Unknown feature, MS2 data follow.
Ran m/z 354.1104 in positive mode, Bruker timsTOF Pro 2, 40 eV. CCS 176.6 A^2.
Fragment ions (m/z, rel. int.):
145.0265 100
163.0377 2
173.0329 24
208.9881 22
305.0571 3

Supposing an [M+NH4]+ ion, M works out to 354.1104 - 18.0338 = 336.0766 Da.
Taking C13H15F3N2O3S from the 106 candidates at 10 ppm (+3.1 ppm error, RDBE 6).
Main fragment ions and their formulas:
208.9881 C7H4F3O2S+, loss of C6H15N3O
145.0265 C7H4F3+, loss of C6H15N3O3S
Final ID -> COCCN(CCC#N)S(=O)(=O)c1cccc(C(F)(F)F)c1 | C13H15F3N2O3S
